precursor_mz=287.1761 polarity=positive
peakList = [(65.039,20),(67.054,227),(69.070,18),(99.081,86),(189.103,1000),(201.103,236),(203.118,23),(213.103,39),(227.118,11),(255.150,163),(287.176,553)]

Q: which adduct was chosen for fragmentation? [M+H]+
Suggest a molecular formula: C17H22N2O2
Main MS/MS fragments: 255.150 C16H19N2O+; 213.103 C13H13N2O+; 201.103 C12H13N2O+; 189.103 C11H13N2O+; 99.081 C6H11O+; 67.054 C5H7+
Which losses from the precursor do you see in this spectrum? CH4O (methanol) to 255.150
Anyone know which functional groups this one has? methoxy, aniline nitrogen, benzene ring
Q: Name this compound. N-(1-cyclopropyl-2-methoxyethyl)-3-(4,5-dimethyl-1,3-oxazol-2-yl)aniline
Structure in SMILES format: COCC(Nc1cccc(-c2nc(C)c(C)o2)c1)C1CC1
Instrument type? Bruker timsTOF Pro 2
Energy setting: 20 eV
CCS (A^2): 173.2
